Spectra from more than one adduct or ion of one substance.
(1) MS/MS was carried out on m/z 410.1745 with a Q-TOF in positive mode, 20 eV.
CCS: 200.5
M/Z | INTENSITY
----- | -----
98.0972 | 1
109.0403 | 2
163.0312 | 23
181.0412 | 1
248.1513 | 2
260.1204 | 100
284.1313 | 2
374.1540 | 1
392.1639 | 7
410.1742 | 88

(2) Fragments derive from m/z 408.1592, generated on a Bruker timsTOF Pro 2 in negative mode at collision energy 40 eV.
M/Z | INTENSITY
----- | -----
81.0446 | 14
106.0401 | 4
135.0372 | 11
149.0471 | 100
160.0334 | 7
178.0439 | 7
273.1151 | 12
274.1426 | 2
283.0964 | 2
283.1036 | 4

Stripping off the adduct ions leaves 409.1672 from 410.1745 as [M+H]+; 409.1665 from 408.1592 as [M-H]-.
1. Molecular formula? C20H20FN7O2
2. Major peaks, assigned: from the [M+H]+ precursor, 392.1639 C20H19FN7O+; 260.1204 C14H15FN3O+; 163.0312 C8H4FN2O+
3. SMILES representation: C(=O)(c1cc(F)cc2[nH]cnc12)N1CCCCCC1c1noc(-c2cnn(C)c2)n1
